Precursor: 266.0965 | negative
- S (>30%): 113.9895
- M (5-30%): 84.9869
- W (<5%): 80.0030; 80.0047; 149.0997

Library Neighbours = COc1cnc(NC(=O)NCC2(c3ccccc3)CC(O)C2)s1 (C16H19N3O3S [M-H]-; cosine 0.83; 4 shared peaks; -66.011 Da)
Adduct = [M-H]-
Candidate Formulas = C10H19FNO4P (+0.8 ppm), C12H17N3O2S (-1.4 ppm), C12H14F5N (-3.2 ppm), C10H16F3N3S (+7.8 ppm); 21 CHNOPSFCl formulas within 10 ppm
Formula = C12H17N3O2S
Fragments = 113.9895 C3H2N2OS-, 84.9869 C2HN2S-
Smiles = O(C)c1cnc(NC(=O)NCC2CC=CCC2)s1
Instrument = Bruker timsTOF Pro 2
Collision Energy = 40 eV
Ccs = 168.3
